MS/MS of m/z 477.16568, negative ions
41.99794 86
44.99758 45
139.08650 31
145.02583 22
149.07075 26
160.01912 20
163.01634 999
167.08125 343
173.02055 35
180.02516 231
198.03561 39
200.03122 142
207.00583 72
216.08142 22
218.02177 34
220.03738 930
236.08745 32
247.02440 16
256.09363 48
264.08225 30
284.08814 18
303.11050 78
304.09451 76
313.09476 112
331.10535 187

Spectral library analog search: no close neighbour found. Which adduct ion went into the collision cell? [M+HCOO]-. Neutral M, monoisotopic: 432.1672. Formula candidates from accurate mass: C20H24F4N2O4 (+0.6 ppm), C13H31Cl2N8O2P (-2.3 ppm), C20H27F3N2O3S (-4.6 ppm); 96 CHNOPSFCl formulas within 5 ppm. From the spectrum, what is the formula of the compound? C20H24F4N2O4. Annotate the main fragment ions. 44.99758 CHO2-, 41.99794 CNO-. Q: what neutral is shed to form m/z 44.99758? C20H24F4N2O4. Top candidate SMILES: CC(C)(C)OC(=O)N1CCC(C(=O)NCC(=O)c2ccc(F)c(C(F)(F)F)c2)CC1. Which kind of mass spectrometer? Orbitrap ID-X. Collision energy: NCE 60.
